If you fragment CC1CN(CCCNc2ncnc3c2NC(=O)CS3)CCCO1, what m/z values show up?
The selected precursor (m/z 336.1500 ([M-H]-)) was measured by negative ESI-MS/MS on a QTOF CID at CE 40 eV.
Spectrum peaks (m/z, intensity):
147.0303,11 "C6H3N4O-"
147.0341,4
149.0476,3 "C6H5N4O-"
151.0083,25 "C5H3N4S-"
153.0227,4 "C5H5N4S-"
161.0474,31 "C7H5N4O-"
162.0558,3
179.0377,10
179.0423,3
180.0107,13
180.0462,5
181.0188,60 "C6H5N4OS-"
187.0611,15 "C9H7N4O-"
193.0537,6 "C8H9N4S-"
308.1541,17 "C14H22N5OS-"
336.1510,100 "C15H22N5O2S-"
Collision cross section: 177.0
